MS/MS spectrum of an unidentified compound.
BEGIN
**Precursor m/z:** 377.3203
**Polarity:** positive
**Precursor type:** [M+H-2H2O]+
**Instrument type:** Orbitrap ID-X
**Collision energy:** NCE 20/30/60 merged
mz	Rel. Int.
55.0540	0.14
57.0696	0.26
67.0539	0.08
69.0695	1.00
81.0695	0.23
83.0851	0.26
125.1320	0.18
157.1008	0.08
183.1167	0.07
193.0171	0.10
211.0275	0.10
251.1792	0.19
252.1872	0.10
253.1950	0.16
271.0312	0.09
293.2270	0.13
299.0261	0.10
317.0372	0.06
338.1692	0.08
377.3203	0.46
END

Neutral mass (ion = [M+H-2H2O]+): 377.3203 + 35.0139 = 412.3342 Da.
There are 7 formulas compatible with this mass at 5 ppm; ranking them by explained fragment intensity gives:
C28H44O2 +0.1 ppm, 85%
C18H42F2N6O2 +1.0 ppm, 77%
C25H45FO3 -2.7 ppm, 67%
Selected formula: C28H44O2 (error +0.1 ppm, RDBE 7).
Reading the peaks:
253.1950 C19H25+, loss of C9H16
251.1792 C19H23+, loss of C9H18
125.1320 C9H17+, loss of C19H24
83.0851 C6H11+, loss of C22H30
81.0695 C6H9+, loss of C22H32
69.0695 C5H9+, loss of C23H32; prenyl cation
57.0696 C4H9+, loss of C24H32; butyl cation
Matched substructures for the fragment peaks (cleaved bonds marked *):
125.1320 *C(C)C=CC(C)C(C)C
69.0695 *C(C)C(C)C
Conclusion: 5,6-Epoxyergosterol, C28H44O2, CC(C)C(C)C=CC(C)C1CCC2C3=CC4OC45CC(O)CCC5(C)C3CCC21C.
What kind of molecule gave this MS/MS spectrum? Steroids and steroid derivatives
Detected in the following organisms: Ophiocordyceps sinensis
